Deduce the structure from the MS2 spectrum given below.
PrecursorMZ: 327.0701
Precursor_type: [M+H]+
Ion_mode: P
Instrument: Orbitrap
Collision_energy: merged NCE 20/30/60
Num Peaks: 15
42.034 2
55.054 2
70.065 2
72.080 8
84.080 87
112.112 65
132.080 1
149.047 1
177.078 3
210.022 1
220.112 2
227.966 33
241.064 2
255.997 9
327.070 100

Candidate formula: C14H19BrN2O2. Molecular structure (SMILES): C(CCN1CCCC1)Nc1cc(Br)cc(C(=O)O)c1.
